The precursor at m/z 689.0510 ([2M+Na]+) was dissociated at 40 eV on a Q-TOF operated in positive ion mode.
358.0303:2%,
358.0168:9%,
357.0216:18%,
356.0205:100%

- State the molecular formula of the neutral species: C13H13F2NO3S2
- Compute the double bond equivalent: 7
